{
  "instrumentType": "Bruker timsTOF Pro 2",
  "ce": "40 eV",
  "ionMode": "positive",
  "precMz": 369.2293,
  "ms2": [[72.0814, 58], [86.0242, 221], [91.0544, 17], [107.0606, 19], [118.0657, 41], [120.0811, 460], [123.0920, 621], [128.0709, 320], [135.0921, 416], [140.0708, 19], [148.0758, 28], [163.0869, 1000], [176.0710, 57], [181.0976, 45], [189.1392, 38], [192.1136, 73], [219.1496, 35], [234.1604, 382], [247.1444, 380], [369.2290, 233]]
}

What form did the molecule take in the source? [M+H]+. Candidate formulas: C13H30ClFN8O (+1.4 ppm), C21H28N4O2 (+2.2 ppm), C15H30F2N4O4 (-4.0 ppm), C21H33FO2S (+9.5 ppm); 41 CHNOPSFCl formulas within 10 ppm. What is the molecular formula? C21H28N4O2. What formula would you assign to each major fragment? 234.1604 C13H20N3O+; 163.0869 C9H11N2O+; 135.0921 C8H11N2+; 123.0920 C7H11N2+; 120.0811 C8H10N+. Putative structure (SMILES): CCCN(CC(=O)Nc1ccccc1C)C(=O)Cn1cnc2c1CCCC2.
